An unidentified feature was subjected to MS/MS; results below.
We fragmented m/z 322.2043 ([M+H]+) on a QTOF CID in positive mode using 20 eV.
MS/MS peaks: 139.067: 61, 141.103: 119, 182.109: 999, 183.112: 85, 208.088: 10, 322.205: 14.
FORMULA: C16H24FN5O
SMILES: NCC1CCC(NC(=O)N2CCN(c3ccc(F)cn3)CC2)C1
